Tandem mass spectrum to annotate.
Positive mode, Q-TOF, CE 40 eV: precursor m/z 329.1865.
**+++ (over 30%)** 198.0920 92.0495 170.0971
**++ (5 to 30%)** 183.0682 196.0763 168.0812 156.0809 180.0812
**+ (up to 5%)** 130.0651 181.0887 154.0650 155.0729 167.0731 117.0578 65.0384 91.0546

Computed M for [M+H]+: 329.1865 - 1.0073 = 328.1792
formula_candidates=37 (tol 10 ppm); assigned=C19H24N2O3; error=+1.6 ppm; rdbe=9
How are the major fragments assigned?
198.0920 C13H12NO+, loss of C6H13NO2
196.0763 C13H10NO+, loss of C6H15NO2
183.0682 C12H9NO+, loss of C7H16NO2
170.0971 C12H12N+, loss of C7H13NO3
92.0495 C6H6N+, loss of C13H19NO3
Fragments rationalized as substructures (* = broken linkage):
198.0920 *Cc1ccccc1OCc1ccccn1
196.0763 *Cc1ccccc1OCc1ccccn1
183.0682 *c1ccccc1OCc1ccccn1
92.0495 *Cc1ccccn1
What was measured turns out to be c1cccc(CNCC2(O)CCOCC2)c1OCc1ccccn1, i.e. C19H24N2O3.
